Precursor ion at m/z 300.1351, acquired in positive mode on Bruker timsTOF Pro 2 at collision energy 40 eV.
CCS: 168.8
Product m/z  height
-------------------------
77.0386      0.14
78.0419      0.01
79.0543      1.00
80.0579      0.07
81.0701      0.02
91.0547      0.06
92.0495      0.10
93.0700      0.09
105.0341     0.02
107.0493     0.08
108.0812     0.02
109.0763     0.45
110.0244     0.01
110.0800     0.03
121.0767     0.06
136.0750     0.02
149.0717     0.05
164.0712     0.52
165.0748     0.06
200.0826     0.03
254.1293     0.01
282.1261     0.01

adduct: [M+H]+
neutral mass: 299.1270
candidate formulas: C16H17N3O3 (+2.8 ppm), C10H18N7O2P (+6.2 ppm), C11H23FNO5P (-6.6 ppm), C13H21N3O3S (-8.5 ppm), C9H22FN5OS2 (+9.5 ppm); 30 CHNOPSFCl formulas within 10 ppm
formula: C16H17N3O3
precursor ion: C16H18N3O3+
smiles: Cc1cccc(NC(=O)CN2C(=O)C3CC=CCC3C2=O)n1
